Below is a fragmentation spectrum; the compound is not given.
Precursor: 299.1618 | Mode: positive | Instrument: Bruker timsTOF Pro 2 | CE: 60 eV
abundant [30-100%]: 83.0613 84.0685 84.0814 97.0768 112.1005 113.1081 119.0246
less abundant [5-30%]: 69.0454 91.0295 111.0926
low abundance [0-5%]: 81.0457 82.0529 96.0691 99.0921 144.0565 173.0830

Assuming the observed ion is [M+H]+, M is 299.1618 - 1.0073 = 298.1545 Da.
We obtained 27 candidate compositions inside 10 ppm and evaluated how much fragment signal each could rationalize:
C15H18N6O +1.1 ppm, 100%
C15H26N2S2 +2.6 ppm, 90%
C12H19FN6O2 -2.8 ppm, 99%
C13H23N4O2P -4.5 ppm, 99%
C10H18F4N6 +5.4 ppm, 95%
Fragments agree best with C15H18N6O, which has 10 rings plus double bonds and a +1.1 ppm error.
Proposed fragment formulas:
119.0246 C6H3N2O+, loss of C9H16N4
113.1081 C6H13N2+, loss of C9H6N4O
112.1005 C6H12N2+, loss of C9H7N4O
97.0768 C5H9N2+, loss of C10H10N4O
84.0814 C5H10N+, loss of C10H9N5O
84.0685 C4H8N2+, loss of C11H11N4O
83.0613 C4H7N2+, loss of C11H12N4O
Conclusion: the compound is c1c(C#N)c[nH]c1C(=O)N1CCN(CC)C(c2ncc[nH]2)C1, formula C15H18N6O.
